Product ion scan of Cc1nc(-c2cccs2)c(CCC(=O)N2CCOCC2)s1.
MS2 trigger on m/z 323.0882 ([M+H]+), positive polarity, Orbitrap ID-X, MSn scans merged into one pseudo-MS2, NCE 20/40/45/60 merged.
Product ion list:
dominant [> 30 %] at m/z 109.0105 / 152.9826 / 194.0092.
intermediate [5–30 %] at m/z 44.9793 / 65.0385 / 68.9792 / 198.0371 / 236.0198 / 323.0881.
minor [≤ 5 %] at m/z 51.0229 / 70.9949 / 77.0385 / 121.0106 / 150.0371 / 154.0650 / 199.0449.
